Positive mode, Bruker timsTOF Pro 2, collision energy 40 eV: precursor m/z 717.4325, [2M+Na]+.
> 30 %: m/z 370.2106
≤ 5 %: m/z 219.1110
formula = C19H29N3O3
precursor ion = C38H58N6NaO6+
smiles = N(C)(Cc1ccc(OC)cc1)C(=O)NCCNC(=O)CC1CCCC1
